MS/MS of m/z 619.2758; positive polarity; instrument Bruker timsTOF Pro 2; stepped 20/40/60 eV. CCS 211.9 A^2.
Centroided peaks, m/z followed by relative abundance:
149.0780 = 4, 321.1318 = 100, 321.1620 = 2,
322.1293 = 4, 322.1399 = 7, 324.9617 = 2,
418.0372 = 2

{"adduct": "[2M+Na]+", "formula": "C16H18N4O2", "precursor_ion": "C32H36N8NaO4+"}
